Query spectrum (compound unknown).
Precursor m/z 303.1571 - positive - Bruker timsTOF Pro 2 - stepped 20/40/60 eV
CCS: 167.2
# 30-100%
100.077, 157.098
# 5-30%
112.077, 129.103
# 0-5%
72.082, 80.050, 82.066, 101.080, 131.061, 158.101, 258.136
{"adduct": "[M+H]+", "formula": "C14H18N6O2", "groups": "amide, tertiary amine, benzene ring, morpholine", "smiles": "CC1OCCN(Cc2nnnn2-c2ccccc2)C1C(N)=O"}
